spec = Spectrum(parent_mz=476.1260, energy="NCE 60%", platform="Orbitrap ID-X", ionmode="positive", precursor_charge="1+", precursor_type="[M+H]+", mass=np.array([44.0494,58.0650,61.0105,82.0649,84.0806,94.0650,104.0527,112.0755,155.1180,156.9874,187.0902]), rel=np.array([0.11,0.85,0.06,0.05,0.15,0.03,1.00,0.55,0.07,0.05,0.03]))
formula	C20H30ClN3O2S3
smiles	CN(C)CCSSCCNC(=O)C1CCN(C(=O)CSc2ccc(Cl)cc2)CC1
name	6H05
